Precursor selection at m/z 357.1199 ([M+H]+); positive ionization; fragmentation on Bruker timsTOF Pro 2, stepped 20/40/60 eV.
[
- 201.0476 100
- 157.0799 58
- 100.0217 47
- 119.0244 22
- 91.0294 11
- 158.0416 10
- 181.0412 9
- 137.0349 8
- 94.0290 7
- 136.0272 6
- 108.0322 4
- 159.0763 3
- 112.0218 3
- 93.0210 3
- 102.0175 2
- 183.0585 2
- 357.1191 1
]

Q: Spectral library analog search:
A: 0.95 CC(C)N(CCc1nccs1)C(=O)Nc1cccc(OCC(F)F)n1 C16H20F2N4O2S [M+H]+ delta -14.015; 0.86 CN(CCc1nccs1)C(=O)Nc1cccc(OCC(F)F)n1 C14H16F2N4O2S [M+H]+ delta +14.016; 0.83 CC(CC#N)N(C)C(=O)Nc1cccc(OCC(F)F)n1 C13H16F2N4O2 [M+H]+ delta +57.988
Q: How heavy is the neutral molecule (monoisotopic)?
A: 356.1119
Q: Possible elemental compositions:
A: C15H18F2N4O2S (+2.2 ppm), C12H22ClF5N2S (+3.9 ppm), C14H23Cl2F5 (+8.2 ppm); 102 CHNOPSFCl formulas within 10 ppm
Q: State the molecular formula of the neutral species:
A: C15H18F2N4O2S
Q: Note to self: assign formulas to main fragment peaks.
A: 158.0416 C7H6F2NO+; 157.0799 C7H13N2S+; 119.0244 C6H3N2O+; 100.0217 C4H6NS+; 91.0294 C5H3N2+
Q: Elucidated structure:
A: CCN(CCc1nccs1)C(=O)Nc1cccc(OCC(F)F)n1
